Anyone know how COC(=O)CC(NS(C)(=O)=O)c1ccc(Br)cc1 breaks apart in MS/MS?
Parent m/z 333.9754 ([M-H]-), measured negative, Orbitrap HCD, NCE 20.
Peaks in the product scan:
<peaks>
41.003:31.0
73.029:100.0
78.918:10.4
78.985:32.2
93.996:38.8
333.975:19.5
</peaks>
